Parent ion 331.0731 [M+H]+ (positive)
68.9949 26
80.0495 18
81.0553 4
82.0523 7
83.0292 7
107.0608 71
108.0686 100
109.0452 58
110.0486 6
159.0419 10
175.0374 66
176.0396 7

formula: C14H13F3N2O2S
smiles: Cc1cnc(CS(=O)(=O)Cc2ccc(C(F)(F)F)cc2)cn1
name: 2-methyl-5-({[4-(trifluoromethyl)phenyl]methanesulfonyl}methyl)pyrazine
instrument: Bruker timsTOF Pro 2
collision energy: 60 eV
ccs: 165.0
